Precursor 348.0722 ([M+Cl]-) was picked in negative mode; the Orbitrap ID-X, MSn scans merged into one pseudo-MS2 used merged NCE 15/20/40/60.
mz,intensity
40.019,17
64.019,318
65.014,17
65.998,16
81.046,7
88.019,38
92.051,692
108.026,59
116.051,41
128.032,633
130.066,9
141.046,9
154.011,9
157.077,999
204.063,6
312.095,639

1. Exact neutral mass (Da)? 313.1027
2. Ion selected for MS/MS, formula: C17H13ClF2N3O-
3. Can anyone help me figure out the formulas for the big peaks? 312.095 C17H12F2N3O-, 157.077 C10H9N2-, 92.051 C6H6N-
4. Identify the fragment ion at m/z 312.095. C17H12F2N3O-
5. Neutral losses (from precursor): ClH (hydrogen chloride) to 312.095
6. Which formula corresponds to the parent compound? C17H13F2N3O
7. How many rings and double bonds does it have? 12
8. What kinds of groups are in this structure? amide; benzene ring; pyrazole; aryl fluoride
9. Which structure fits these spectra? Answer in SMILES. Cc1c(C(=O)Nc2cc(F)cc(F)c2)cnn1-c1ccccc1
